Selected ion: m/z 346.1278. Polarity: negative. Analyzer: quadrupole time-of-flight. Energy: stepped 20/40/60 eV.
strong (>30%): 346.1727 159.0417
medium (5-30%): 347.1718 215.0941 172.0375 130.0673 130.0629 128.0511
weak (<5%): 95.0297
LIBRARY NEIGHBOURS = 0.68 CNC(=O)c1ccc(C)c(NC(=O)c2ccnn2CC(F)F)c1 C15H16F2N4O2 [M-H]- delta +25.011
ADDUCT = [M+HCOO]-
FORMULA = C15H18F3NO2
FRAGMENTS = 215.0941 C13H13NO2-, 172.0375 C8H5F3N-, 159.0417 C8H6F3-
SMILES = O=C(Cc1cccc(C(F)(F)F)c1)NC1CCC(O)CC1
